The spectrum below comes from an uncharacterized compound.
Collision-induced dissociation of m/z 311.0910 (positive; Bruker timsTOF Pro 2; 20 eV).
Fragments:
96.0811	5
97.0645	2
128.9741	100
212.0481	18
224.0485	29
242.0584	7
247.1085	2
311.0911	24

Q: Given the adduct [M+H]+, what is the neutral mass? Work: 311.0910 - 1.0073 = 310.0837 Da.
How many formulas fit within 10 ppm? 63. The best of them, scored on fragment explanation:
C10H18N2O7S +0.8 ppm, 100%
C13H15ClN4O3 +1.5 ppm, 100%
C12H15N4O4P +2.0 ppm, 100%
C11H14N6O3S -3.5 ppm, 100%
C8H16Cl2N8O +4.2 ppm, 100%
Coverage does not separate C13H15ClN4O3 from C10H18N2O7S; the formula is C13H15ClN4O3 (+1.5 ppm, RDBE 8).
Explained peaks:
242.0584 C11H13ClNO3+, loss of C2H3N3
224.0485 C11H11ClNO2+, loss of C2H5N3O
212.0481 C10H11ClNO2+, loss of C3H5N3O
128.9741 C5H2ClO2+, loss of C8H14N4O
96.0811 C6H10N+, loss of C7H6ClN3O3
The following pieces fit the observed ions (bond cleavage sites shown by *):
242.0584 *CC1(O)CCCN(C(=O)c2ccoc2Cl)C1
224.0485 *CC1(*)CCCN(C(=O)c2ccoc2Cl)C1
212.0481 *C1(*)CCCN(C(=O)c2ccoc2Cl)C1
128.9741 *C(=O)c1ccoc1Cl
This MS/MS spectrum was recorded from o1ccc(C(=O)N2CCCC(O)(Cn3ccnn3)C2)c1Cl, which has the formula C13H15ClN4O3.
